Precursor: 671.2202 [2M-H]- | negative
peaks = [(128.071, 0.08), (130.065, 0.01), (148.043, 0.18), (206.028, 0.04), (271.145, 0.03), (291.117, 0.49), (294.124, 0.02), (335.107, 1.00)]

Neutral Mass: 336.1144
Formula: C16H20N2O4S
Precursor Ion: C32H39N4O8S2-
Fragments: 335.107 C16H19N2O4S-; 291.117 C15H19N2O2S-; 148.043 C5H10NO2S-; 128.071 C6H10NO2-
Smiles: Cc1cc(C#N)cc(C)c1CS(=O)(=O)N1CCCC(C(=O)O)C1
Instrument: Bruker timsTOF Pro 2
Collision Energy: 40 eV
Ccs: 244.2
